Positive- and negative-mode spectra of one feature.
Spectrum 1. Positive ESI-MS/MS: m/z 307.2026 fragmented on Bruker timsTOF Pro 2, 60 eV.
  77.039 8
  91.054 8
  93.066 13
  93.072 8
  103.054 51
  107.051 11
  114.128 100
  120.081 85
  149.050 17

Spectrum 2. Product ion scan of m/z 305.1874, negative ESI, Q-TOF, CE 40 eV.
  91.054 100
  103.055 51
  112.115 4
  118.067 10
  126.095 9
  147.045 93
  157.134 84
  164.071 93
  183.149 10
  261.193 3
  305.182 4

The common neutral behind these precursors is 306.1953 from 307.2026 as [M+H]+; 306.1947 from 305.1874 as [M-H]-.
1. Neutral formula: C17H26N2O3
2. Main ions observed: from the [M+H]+ precursor, 120.081 C8H10N+; 114.128 C7H16N+; 107.051 C7H7O+; 103.054 C8H7+; 93.072 C7H9+
3. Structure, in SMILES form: CNC(CC(C)(C)C)C(=O)NC(Cc1ccccc1)C(=O)O
